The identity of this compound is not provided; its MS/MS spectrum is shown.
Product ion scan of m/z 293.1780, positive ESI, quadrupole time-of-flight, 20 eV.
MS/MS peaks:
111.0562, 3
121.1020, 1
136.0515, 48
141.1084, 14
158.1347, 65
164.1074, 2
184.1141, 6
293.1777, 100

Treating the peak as [M+H]+ leaves a neutral of 293.1780 - 1.0073 = 292.1707 Da.
Candidates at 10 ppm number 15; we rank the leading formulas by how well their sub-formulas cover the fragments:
C15H21FN4O +2.7 ppm, 100%
C12H22F2N4O2 -1.2 ppm, 65%
C12H25FN4OS -8.9 ppm, 65%
C13H26FN2O2P -3.0 ppm, 64%
Chosen: C15H21FN4O. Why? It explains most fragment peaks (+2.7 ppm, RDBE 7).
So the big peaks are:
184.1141 C10H15FNO+, loss of C5H7N3
158.1347 C9H17FN+, loss of C6H5N3O
141.1084 C9H14F+, loss of C6H8N4O
136.0515 C6H6N3O+, loss of C9H16FN
111.0562 C5H7N2O+, loss of C10H15FN2
Substructures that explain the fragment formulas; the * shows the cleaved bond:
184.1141 *C(=O)N1C2CCC1CC(CCF)C2
158.1347 *N1C2CCC1CC(CCF)C2
141.1084 *C1CCC(*)CC(CCF)C1
136.0515 *C(=O)Nc1ccnc(C)n1
Note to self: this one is Cc1nccc(NC(=O)N2C3CCC2CC(CCF)C3)n1, C15H21FN4O.
